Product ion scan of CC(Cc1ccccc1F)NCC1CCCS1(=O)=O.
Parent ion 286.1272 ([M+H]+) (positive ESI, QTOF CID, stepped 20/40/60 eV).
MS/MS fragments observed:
over 30%: 109.0452 [C7H6F+],150.0587 [C5H12NO2S+]. 5 to 30%: 83.0297,137.0766 [C9H10F+],286.1276 [C14H21FNO2S+]. up to 5%: 133.0322 [C5H9O2S+].
Ion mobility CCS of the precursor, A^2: 161.9
